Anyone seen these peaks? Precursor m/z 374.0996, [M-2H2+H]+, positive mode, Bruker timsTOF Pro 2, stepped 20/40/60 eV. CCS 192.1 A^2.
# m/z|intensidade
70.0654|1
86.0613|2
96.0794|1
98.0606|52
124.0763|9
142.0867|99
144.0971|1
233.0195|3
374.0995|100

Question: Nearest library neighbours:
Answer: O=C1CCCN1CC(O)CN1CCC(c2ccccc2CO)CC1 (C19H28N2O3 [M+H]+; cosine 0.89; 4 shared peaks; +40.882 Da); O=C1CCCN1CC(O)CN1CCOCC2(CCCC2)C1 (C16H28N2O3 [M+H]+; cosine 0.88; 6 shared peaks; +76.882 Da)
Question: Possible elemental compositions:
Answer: C18H23N3O2S2 (+1.2 ppm), C15H22ClF2N5S (-4.3 ppm), C11H23F3N5O2PS (-6.9 ppm), C13H21F2N7S2 (-8.4 ppm), C10H24N3O10P (+9.8 ppm); 112 CHNOPSFCl formulas within 10 ppm
Question: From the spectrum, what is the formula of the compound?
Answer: C18H23N3O2S2
Question: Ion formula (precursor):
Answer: C18H20N3O2S2+
Question: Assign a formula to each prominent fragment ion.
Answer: 142.0867 C7H12NO2+; 124.0763 C7H10NO+; 98.0606 C5H8NO+
Question: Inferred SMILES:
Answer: Cc1nc(-c2cc3c(s2)CCN(CC(O)CN2CCCC2=O)C3)cs1
